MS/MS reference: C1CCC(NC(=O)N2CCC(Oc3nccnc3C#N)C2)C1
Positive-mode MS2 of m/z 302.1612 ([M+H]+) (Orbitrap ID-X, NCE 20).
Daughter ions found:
70.0650: 927
181.1337: 23
191.0927: 999
217.0723: 106
234.0987: 79
302.1612: 140
